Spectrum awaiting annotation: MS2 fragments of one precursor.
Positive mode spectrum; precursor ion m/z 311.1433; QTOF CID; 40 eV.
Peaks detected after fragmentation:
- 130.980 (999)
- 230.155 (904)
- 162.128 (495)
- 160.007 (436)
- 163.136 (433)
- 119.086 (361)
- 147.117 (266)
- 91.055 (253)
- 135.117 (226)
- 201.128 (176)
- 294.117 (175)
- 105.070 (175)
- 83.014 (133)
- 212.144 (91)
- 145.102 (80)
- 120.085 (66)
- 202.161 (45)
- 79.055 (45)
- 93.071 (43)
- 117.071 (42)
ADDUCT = [M+H]+
FORMULA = C15H22N2O3S
GROUPS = primary amine; sulfonamide; furan
NAME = N-[(2-aminoadamantan-2-yl)methyl]furan-2-sulfonamide
SMILES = NC1(CNS(=O)(=O)c2ccco2)C2CC3CC(C2)CC1C3
